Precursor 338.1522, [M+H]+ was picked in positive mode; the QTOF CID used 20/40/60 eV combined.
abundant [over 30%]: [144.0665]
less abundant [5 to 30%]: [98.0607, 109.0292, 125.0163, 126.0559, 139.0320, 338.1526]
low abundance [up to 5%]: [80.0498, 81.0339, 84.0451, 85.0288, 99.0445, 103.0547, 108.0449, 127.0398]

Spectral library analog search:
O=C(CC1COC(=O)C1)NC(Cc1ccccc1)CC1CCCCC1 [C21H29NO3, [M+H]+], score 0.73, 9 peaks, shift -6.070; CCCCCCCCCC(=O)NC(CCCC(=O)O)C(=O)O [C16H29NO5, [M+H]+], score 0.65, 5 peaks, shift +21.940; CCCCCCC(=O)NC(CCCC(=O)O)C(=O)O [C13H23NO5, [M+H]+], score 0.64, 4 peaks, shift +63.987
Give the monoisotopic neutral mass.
337.1445
Possible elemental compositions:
C18H24ClNO3 (+1.3 ppm), C10H21FN7O3P (+6.4 ppm), C13H22ClF2N5O (-9.4 ppm); 49 CHNOPSFCl formulas within 10 ppm
Assigned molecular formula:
C18H24ClNO3
Major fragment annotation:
144.0665 C6H10NO3+, 126.0559 C6H8NO2+, 125.0163 C7H6Cl+, 109.0292 C6H5O2+, 98.0607 C5H8NO+
Structural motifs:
lactone; amide; benzene ring; aryl chloride
Resolved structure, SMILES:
CC(C)C(C)(Cc1ccc(Cl)cc1)NC(=O)CC1COC(=O)C1
